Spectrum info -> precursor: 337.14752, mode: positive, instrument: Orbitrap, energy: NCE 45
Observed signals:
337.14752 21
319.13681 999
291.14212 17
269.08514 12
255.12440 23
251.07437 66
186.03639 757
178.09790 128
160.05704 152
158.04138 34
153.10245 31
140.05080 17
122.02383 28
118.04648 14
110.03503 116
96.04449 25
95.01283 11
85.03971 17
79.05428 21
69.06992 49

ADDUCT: [M+H]+
CANDIDATE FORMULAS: C9H18F2N10S (-0.7 ppm), C15H25FO5S (-1.3 ppm), C16H18F2N4O2 (+1.4 ppm), C20H26Cl2 (-2.7 ppm), C8H22F2N6O4S (+3.3 ppm); 25 CHNOPSFCl formulas within 5 ppm
FORMULA: C16H18F2N4O2
FRAGMENTS: 319.13681 C16H17F2N4O+, 251.07437 C11H9F2N4O+, 186.03639 C8H6F2NO2+, 178.09790 C9H12N3O+, 160.05704 C7H8F2NO+, 158.04138 C7H6F2NO+, 110.03503 C4H4N3O+, 69.06992 C5H9+
NEUTRAL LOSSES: H2O (water) to 319.13681
GROUPS: amide; pyridine; pyrazole
SMILES: FC(F)COc1ccc(C(=O)Nc2cc(C3CCCC3)[nH]n2)cn1
